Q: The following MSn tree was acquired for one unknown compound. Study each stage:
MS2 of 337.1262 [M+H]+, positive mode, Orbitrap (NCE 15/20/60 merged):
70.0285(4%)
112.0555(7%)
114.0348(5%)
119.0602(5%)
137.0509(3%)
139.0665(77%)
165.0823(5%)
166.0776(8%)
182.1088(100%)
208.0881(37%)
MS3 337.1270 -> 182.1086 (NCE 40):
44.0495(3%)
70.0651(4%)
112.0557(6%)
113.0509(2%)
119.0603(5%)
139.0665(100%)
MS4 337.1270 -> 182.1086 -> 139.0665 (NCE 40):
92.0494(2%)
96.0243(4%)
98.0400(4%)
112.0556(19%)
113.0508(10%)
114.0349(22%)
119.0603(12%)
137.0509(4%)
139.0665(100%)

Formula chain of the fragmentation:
C16H16F3N4O+ -(C7H3F2NO)-> C9H13FN3+ -(C2H5N)-> C7H8FN2+
Q: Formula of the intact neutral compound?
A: C16H15F3N4O
Q: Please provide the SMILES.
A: O=C(Nc1cc(F)cc(F)c1)N1CCN(c2ncccc2F)CC1
